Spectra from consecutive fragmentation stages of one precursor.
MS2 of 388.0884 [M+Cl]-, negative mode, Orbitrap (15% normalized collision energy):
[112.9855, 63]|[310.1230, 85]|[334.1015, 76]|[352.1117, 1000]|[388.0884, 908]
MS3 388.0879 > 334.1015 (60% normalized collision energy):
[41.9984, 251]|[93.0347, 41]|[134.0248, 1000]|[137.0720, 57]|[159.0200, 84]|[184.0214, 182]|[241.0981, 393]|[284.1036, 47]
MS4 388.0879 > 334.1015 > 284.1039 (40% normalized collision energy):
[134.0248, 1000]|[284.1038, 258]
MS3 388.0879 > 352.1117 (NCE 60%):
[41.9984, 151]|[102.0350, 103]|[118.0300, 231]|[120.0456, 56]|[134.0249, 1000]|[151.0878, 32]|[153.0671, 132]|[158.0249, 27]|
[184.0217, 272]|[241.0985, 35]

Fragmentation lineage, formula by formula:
C16H17ClF2N3O4- -(ClH3O)-> C16H14F2N3O3- -(CF2)-> C15H14N3O3-
C16H17ClF2N3O4- -(ClH)-> C16H16F2N3O4-
formula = C16H17F2N3O4
smiles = NC(=O)C1(NC(=O)CN2C(=O)C(F)(F)Oc3ccccc32)CCCC1
